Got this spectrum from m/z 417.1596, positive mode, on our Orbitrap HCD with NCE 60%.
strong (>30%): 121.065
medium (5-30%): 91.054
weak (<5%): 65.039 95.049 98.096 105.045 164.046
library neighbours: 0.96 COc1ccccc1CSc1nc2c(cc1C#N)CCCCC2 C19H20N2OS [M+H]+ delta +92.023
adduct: [M+H]+
formula: C20H24N4O4S
precursor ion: C20H25N4O4S+
fragments: 121.065 C8H9O+, 98.096 C6H12N+, 95.049 C6H7O+, 91.054 C7H7+
groups: methoxy, sulfonamide, benzene ring, pyridine, piperidine
smiles: N1(S(=O)(=O)c2ccc3nn(Cc4cccc(OC)c4)c(=O)n3c2)CCC(C)CC1
